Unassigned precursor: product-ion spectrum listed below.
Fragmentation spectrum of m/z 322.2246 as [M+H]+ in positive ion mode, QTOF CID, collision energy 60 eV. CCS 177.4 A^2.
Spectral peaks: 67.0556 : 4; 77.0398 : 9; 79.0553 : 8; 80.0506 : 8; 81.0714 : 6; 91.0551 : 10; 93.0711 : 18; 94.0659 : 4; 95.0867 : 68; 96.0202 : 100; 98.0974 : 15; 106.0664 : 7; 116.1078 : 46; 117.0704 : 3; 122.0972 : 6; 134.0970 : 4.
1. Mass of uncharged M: 321.2165
2. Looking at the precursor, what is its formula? C16H28N5O2+
3. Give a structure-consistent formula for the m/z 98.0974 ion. C6H12N+
4. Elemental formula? C16H27N5O2
5. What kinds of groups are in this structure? amide, tertiary amine, morpholine
6. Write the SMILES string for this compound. CC1(C)CN(C2(CNC(=O)c3c[nH]nn3)CCCCC2)CCO1
